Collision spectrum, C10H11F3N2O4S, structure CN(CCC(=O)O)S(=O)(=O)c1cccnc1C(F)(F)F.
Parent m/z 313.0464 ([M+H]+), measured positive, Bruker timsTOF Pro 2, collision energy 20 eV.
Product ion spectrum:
strong (>30%): 253.026 [C8H8F3N2O2S+]
medium (5-30%): 102.055 [C4H8NO2+] 231.024 313.047 [C10H12F3N2O4S+]
weak (<5%): 148.037 [C6H5F3N+] 201.014 209.984 [C6H3F3NO2S+] 211.999 [C6H5F3NO2S+]
